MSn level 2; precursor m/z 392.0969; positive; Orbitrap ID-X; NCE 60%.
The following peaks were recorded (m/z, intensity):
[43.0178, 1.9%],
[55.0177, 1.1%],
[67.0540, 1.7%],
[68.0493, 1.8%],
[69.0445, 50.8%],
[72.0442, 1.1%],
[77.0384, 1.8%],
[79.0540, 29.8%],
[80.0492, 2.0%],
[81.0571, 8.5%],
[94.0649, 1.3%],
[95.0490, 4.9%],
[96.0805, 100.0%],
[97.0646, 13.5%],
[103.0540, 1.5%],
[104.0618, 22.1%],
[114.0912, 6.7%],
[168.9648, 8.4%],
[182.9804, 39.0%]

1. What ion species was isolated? [M+H]+
2. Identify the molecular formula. C18H22BrN3O2
3. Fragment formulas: 182.9804 C8H8Br+, 104.0618 C8H8+, 96.0805 C6H10N+, 79.0540 C6H7+, 69.0445 C3H5N2+
4. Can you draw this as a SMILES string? O=C(CCc1cccc(Br)c1)NC1CC(Cn2ccnc2)CC1O
